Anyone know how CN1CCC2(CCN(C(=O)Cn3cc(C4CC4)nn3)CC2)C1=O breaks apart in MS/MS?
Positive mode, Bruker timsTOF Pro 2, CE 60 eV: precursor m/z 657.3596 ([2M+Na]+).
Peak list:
- intense, > 30 %: 189.100 [C9H14N2NaO+]	284.137	312.168	340.174 [C16H23N5NaO2+]
- faint, ≤ 5 %: 134.059 [C6H9NNaO+]	135.078 [C7H12NaO+]	182.140
CCS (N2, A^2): 242.2
